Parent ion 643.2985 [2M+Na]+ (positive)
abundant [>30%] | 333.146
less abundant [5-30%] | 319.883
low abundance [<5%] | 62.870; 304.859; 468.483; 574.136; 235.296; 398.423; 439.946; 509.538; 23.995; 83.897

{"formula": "C16H18N6O", "smiles": "Cn1nc(C2CCCN2C(=O)Cc2cccc(C#N)c2)nc1N", "instrument": "Bruker timsTOF Pro 2", "collision_energy": "60 eV", "ccs": "230.7"}
